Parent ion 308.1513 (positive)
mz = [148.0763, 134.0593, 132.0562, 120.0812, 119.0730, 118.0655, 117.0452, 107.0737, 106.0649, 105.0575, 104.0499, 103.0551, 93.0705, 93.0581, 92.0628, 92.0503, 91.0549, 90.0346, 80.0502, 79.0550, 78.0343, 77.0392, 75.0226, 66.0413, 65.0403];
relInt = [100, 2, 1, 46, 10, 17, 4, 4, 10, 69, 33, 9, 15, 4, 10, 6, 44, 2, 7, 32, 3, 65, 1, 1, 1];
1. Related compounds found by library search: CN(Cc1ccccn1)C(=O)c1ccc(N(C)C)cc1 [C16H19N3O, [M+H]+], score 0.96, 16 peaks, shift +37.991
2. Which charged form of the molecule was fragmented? [M+H]+
3. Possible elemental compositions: C11H22ClF4N3 (+0.6 ppm), C17H17N5O (+2.3 ppm), C9H18F5N5O (+2.8 ppm), C13H23ClFN3O2 (-7.4 ppm); 24 CHNOPSFCl formulas within 10 ppm
4. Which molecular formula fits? C17H17N5O
5. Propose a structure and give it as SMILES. CN(C)c1ccc(C(=O)Nc2cccc(-c3nnc[nH]3)c2)cc1
6. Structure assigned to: 4-(dimethylamino)-N-[3-(4H-1,2,4-triazol-3-yl)phenyl]benzamide
7. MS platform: Bruker timsTOF Pro 2
8. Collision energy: 60 eV
9. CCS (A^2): 179.2
